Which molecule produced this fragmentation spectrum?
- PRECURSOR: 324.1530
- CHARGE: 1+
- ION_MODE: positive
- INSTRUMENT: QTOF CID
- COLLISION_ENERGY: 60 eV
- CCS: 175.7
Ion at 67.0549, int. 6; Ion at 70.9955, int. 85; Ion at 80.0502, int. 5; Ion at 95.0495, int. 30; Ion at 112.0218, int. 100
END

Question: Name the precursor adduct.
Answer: [M+H]+
Question: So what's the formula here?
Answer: C16H22FN3OS
Question: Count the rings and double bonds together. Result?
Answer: 7
Question: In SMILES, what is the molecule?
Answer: s1cc(CN2CC(F)CC2CNC(=O)C2=CCCC2)nc1C
